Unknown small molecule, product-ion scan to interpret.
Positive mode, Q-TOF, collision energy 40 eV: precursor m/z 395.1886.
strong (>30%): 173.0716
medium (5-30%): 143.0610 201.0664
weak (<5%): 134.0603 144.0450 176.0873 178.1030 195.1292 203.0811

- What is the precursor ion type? [M+H]+
- Anyone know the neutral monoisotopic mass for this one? 394.1805
- Looking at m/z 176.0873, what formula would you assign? C11H11FN+
- The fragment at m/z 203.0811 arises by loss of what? C11H13FN2
- Neutral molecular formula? C22H23FN4O2
- Groups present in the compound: amide; aniline nitrogen; benzene ring; pyrrolidine; pyrimidine; aryl fluoride
- Structure, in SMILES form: c1ccc2c(=O)n(CC(=O)NCC3CCN(c4ccc(F)cc4)C3)cnc2c1C
